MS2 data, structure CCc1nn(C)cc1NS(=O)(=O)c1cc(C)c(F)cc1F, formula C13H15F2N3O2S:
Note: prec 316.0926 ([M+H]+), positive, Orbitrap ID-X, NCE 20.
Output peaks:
70.0522 ... 5
84.0678 ... 5
124.0865 ... 40
125.0944 ... 25
316.0928 ... 100
